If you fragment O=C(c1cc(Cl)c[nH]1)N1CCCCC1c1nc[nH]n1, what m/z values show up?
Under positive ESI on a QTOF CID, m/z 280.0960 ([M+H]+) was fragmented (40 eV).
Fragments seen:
mass	I
70.0413	180
84.0819	999
99.9958	53
108.0564	27
127.9906	199
136.0875	132
153.1144	583
CCS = 161.4
